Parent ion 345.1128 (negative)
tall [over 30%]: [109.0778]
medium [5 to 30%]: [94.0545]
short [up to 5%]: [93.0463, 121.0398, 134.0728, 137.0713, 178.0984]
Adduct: [M-H]-
Neutral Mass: 346.1197
Formula: C17H19ClN4O2
Fragments: 178.0984 C9H12N3O-; 137.0713 C7H9N2O-; 134.0728 C7H8N3-; 109.0778 C6H9N2-; 94.0545 C5H6N2-
Groups: amide; lactam; benzene ring; pyrazole; aryl chloride
Smiles: CC(C)c1[nH]ncc1C(=O)NC1CCN(c2cccc(Cl)c2)C1=O
Instrument: Bruker timsTOF Pro 2
Collision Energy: 40 eV
Ccs: 193.2
